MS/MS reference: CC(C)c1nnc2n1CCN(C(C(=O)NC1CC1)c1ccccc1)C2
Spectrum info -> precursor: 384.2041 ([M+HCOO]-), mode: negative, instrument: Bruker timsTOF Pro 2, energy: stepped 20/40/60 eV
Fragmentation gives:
strong (>30%): 124.088 255.162 338.198
medium (5-30%): 108.057 109.065 174.093 227.130
weak (<5%): 123.080 158.061
Collision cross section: 197.2
